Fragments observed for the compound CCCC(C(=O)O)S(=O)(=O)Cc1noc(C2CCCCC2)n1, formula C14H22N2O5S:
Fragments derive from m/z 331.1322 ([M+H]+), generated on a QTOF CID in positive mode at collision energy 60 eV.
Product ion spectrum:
165.102 <4> C9H13N2O+
134.097 <3>
95.086 <27>
93.071 <4>
83.086 <100> C6H11+
81.071 <5> C6H9+
79.055 <4>
67.055 <6> C5H7+
